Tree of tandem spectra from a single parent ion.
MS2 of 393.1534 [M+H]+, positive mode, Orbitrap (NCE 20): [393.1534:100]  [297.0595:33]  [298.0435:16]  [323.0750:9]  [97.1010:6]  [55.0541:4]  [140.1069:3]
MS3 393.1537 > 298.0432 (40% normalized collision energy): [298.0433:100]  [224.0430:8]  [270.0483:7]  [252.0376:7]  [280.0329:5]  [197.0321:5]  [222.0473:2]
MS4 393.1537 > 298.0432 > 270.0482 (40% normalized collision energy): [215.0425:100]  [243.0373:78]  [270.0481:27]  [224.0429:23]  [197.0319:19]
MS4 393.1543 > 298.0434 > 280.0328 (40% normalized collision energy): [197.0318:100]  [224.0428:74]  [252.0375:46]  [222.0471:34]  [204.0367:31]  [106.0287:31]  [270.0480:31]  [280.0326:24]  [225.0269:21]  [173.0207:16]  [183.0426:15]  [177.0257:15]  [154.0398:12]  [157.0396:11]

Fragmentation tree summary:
C19H20F3N4O2+ -(C4H14FN)-> C15H6F2N3O2+ -(CO)-> C14H6F2N3O+
C19H20F3N4O2+ -(C4H14FN)-> C15H6F2N3O2+ -(H2O)-> C15H4F2N3O+
Formula	C19H19F3N4O2
Smiles	CC1CCCC(C)N1C(=O)c1cc2nc(-c3ccco3)cc(C(F)(F)F)n2n1
